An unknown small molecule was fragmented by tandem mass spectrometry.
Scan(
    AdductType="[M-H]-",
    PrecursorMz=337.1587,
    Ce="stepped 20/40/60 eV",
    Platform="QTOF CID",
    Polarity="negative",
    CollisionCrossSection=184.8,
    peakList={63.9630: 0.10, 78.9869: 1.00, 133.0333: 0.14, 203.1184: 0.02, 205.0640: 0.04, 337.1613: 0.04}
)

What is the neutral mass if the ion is [M-H]-? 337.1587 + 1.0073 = 338.1660 Da.
Mass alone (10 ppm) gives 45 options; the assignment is C17H26N2O3S, error -1.3 ppm, RDBE 6.
Assign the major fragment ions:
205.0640 C7H13N2O3S-, loss of C10H12
133.0333 C5H9O2S-, loss of C12H16N2O
78.9869 CH3O2S-, loss of C16H22N2O
63.9630 O2S-, loss of C17H25N2O
Bond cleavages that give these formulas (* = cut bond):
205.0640 *NC(=O)NCC1(S(C)(=O)=O)CCC1
133.0333 *C1(S(C)(=O)=O)CCC1
78.9869 *S(C)(=O)=O
Identity: 3-[(1-methanesulfonylcyclobutyl)methyl]-1-(3-phenylbutan-2-yl)urea, C17H26N2O3S, structure CC(NC(=O)NCC1(S(C)(=O)=O)CCC1)C(C)c1ccccc1.
